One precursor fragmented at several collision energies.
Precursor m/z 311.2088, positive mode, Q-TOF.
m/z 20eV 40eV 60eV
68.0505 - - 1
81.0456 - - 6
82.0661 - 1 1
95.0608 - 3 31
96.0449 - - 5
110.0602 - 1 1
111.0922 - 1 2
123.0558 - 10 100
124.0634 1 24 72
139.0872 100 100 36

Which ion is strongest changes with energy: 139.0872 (C7H11N2O+) at the low end, 123.0558 (C6H7N2O+) at the high end.
- Adduct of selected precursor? [M+H]+
- Molecular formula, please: C15H26N4O3
- Candidate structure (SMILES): CNC(=O)CC1(O)CCCN(Cc2c(C)nn(C)c2OC)C1
